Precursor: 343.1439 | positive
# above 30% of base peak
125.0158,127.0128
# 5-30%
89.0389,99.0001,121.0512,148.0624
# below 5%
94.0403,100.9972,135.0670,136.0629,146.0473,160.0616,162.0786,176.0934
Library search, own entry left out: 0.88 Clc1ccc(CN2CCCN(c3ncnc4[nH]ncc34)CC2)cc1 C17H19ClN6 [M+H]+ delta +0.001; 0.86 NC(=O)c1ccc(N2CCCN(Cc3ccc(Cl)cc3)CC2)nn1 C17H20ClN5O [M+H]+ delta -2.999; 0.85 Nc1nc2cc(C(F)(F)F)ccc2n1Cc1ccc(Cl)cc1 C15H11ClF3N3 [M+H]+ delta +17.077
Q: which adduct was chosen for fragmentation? [M+H]+
Candidate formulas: C17H19ClN6 (+1.9 ppm), C16H24Cl2N4 (-3.4 ppm), C11H21ClF2N6O2 (-4.8 ppm), C15H23N2O5P (+6.3 ppm), C12H21F3N4O2S (+8.5 ppm); 65 CHNOPSFCl formulas within 10 ppm
Elemental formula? C17H19ClN6
Determine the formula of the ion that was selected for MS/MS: C17H20ClN6+
Annotated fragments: 148.0624 C6H6N5+; 125.0158 C7H6Cl+; 89.0389 C7H5+
Is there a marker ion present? 125.0158 = chlorobenzyl
Identify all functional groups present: tertiary amine; benzene ring; aryl chloride
Tentative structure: Clc1ccc(CN2CCCN(c3nccn4cnnc34)CC2)cc1
Which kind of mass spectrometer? Bruker timsTOF Pro 2
Energy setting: 60 eV
Collision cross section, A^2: 177.0
